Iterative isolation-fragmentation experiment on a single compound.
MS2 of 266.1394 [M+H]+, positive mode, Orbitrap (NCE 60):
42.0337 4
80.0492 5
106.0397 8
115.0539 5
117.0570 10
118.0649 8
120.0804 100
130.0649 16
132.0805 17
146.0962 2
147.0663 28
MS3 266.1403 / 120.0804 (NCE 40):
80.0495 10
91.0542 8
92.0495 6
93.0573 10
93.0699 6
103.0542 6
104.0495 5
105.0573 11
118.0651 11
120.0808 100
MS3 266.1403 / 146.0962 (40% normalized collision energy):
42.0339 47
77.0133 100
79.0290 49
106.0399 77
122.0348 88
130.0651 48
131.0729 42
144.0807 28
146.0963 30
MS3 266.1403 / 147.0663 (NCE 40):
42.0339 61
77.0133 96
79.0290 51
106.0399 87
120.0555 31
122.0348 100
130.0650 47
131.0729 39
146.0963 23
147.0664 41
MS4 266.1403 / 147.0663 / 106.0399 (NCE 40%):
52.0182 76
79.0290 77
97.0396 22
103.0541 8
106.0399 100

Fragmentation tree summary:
C15H16N5+, minus C7H6N4 gives C8H10N+
C15H16N5+, minus C5H4N4 gives C10H12N+
C15H16N5+, minus C8H9N gives C7H7N4+, minus C2H3N gives C5H4N3+
Question: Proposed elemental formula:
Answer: C15H15N5
Question: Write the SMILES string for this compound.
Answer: N#Cc1cncc(N2CCCC(c3ccncc3)C2)n1
